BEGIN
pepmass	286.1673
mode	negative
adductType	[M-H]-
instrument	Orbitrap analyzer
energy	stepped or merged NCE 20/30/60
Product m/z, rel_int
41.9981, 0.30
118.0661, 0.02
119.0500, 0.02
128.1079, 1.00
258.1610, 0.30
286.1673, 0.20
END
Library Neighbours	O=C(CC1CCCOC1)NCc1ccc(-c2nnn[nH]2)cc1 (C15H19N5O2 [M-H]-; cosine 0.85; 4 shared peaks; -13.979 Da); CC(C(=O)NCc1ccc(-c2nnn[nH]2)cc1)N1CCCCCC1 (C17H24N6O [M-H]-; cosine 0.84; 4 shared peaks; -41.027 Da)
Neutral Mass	287.1746
Formula	C15H21N5O
Diagnostic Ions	41.9981 = cyanate
Smiles	CCCC(C)CC(=O)NCc1ccc(-c2nn[nH]n2)cc1
